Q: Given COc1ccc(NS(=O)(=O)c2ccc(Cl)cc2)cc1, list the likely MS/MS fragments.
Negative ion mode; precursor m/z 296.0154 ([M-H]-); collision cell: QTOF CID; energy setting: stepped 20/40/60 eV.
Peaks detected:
- HIGH (>30%): 111.0009 [C6H4Cl-]	174.9627 [C6H4ClO2S-]	280.9923 [C12H8ClNO3S-]	296.0158 [C13H11ClNO3S-]
- MID (5-30%): 126.9963
Collision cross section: 165.3
